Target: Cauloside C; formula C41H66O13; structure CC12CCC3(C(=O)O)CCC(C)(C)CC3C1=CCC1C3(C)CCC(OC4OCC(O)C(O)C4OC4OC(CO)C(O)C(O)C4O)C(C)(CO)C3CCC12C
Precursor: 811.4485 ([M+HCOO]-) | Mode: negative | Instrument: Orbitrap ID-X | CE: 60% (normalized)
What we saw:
30-100%:
59.013 [C2H3O2-] 71.014 [C3H3O2-] 85.029 [C4H5O2-] 89.024 [C3H5O3-] 101.024 [C4H5O3-]
5-30%:
73.029 [C3H5O2-] 113.024 [C5H5O3-] 471.347 [C30H47O4-]
